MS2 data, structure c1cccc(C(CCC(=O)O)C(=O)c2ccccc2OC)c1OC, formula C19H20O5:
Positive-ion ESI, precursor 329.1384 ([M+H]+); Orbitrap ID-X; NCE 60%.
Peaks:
135.0440 100 C8H7O2+
91.0541 50 C7H7+
147.0804 35 C10H11O+
107.0491 20 C7H7O+
121.0647 16 C8H9O+
95.0490 15 C6H7O+
105.0698 15 C8H9+
160.0518 14 C10H8O2+
